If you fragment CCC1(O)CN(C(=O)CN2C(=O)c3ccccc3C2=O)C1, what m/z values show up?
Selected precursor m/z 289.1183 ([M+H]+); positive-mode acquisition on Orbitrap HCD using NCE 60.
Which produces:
m/z & RA & label \\
42.0337 & 41 & C2H4N+ \\
84.0805 & 152 & C5H10N+ \\
95.0489 & 27 & C6H7O+ \\
102.0911 & 24 & C5H12NO+ \\
105.0333 & 55 & C7H5O+ \\
130.0286 & 34 & C8H4NO+ \\
133.0283 & 236 & C8H5O2+ \\
160.0393 & 1000 & C9H6NO2+ \\
